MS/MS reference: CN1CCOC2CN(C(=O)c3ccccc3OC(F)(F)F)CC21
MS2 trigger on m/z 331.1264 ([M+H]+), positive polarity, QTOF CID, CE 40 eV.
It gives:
95.029: I = 14; 123.025: I = 44 "C7H4FO+"; 126.092: I = 3 "C7H12NO+"; 189.016: I = 100 "C8H4F3O2+"
